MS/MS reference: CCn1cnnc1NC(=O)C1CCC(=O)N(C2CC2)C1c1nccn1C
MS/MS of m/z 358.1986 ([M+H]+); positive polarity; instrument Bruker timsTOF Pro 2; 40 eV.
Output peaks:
# Abundant (>30%)
111.031 [C3H3N4O+] 139.062 [C5H7N4O+] 161.072 [C9H9N2O+] 163.088 [C9H11N2O+] 189.067 [C10H9N2O2+]
# Less abundant (5-30%)
83.061 [C4H7N2+] 95.061 [C5H7N2+] 121.077 [C7H9N2+] 133.077 [C8H9N2+] 135.092 [C8H11N2+] 150.103 [C8H12N3+] 164.079 219.088 [C10H11N4O2+] 220.146 [C12H18N3O+] 246.125 [C13H16N3O2+]
# Low abundance (<5%)
202.135 [C12H16N3+]
